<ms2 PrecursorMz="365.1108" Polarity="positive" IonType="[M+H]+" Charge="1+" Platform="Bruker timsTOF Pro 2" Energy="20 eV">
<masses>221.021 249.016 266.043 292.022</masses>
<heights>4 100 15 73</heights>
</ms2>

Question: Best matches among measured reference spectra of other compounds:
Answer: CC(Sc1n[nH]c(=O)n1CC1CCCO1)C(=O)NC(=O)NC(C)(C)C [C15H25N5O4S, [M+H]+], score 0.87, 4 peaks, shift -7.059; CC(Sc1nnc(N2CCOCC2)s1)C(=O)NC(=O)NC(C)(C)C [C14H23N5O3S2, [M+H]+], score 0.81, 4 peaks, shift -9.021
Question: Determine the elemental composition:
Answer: C16H20N4O2S2
Question: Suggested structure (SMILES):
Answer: C1CCc2sc3ncnc(SCC(=O)NC(=O)NC(C)(C)C)c3c21
